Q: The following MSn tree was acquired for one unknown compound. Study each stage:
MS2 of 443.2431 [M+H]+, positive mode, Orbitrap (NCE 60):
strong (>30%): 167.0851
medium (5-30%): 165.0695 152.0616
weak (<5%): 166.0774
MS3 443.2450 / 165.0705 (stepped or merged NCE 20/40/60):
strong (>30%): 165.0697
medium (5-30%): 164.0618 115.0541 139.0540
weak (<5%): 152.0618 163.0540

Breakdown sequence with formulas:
C27H31N4O2+, minus C14H22N4O2 gives C13H9+
Which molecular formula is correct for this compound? C27H30N4O2. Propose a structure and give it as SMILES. O1CCC(c2cc(C(=O)N3CCN(C(c4ccccc4)c4ccccc4)CC3)ncn2)CC1.
